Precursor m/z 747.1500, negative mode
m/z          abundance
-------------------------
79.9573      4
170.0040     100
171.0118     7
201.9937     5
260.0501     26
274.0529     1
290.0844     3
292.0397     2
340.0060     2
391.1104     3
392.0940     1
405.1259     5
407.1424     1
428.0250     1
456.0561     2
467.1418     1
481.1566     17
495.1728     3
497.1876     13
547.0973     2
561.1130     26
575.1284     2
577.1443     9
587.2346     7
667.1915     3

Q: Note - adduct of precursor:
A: [M-H]-
Q: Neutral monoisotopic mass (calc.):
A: 748.1583
Q: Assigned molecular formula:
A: C37H36N2O9S3
Q: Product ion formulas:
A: 587.2346 C37H35N2O3S-; 290.0844 C15H16NO3S-; 171.0118 C7H7O3S-; 170.0040 C7H6O3S-; 79.9573 O3S-
Q: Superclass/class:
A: Phenylmethylamines
Q: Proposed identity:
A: Brillant blue
Q: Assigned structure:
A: CCN(Cc1cccc(S(=O)(=O)[O-])c1)c1ccc(C(=C2C=CC(=[N+](CC)Cc3cccc(S(=O)(=O)O)c3)C=C2)c2ccccc2S(=O)(=O)O)cc1
Q: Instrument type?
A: Orbitrap ID-X
Q: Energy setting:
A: NCE 45%
